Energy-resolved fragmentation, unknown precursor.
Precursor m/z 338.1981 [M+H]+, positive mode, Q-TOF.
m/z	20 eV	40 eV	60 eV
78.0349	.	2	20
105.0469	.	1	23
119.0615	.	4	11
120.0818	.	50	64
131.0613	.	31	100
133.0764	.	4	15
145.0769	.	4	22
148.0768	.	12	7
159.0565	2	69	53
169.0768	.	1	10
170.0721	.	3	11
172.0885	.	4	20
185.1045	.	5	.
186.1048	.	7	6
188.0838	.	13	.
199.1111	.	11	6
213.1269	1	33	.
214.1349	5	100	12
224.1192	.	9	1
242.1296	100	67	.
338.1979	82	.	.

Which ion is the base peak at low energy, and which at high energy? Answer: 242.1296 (C14H16N3O+) and 131.0613 (C8H7N2+), respectively.
fragments	242.1296 C14H16N3O+, 214.1349 C13H16N3+, 188.0838 C10H10N3O+, 172.0885 C10H10N3+, 170.0721 C10H8N3+, 159.0565 C9H7N2O+, 145.0769 C9H9N2+, 133.0764 C8H9N2+
formula	C19H23N5O
smiles	n1c(CN2CCCC2Cn2nc(C)cc2C)cc(=O)n2ccccc12
